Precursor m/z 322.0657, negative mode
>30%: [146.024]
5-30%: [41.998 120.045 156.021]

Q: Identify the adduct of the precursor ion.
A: [M-H]-
Q: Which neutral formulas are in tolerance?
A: C17H13N3O2S (+0.4 ppm), C10H18F4NO2PS (-0.7 ppm), C8H13F4N3O6 (-3.3 ppm); 34 CHNOPSFCl formulas within 5 ppm
Q: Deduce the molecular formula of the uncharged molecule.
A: C17H13N3O2S
Q: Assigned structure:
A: CCOC(=O)c1sc2nccc3c2c1N=CN3c1ccccc1
Q: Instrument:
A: Orbitrap ID-X
Q: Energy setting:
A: NCE 60
